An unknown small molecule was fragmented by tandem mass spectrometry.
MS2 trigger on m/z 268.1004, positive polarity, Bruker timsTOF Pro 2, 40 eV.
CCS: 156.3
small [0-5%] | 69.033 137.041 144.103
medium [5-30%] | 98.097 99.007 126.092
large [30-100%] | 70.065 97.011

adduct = [M+H]+
formula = C13H17NO3S
groups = carboxylic acid; amide; thiophene
smiles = CC(CN(C(=O)Cc1ccsc1)C1CC1)C(=O)O
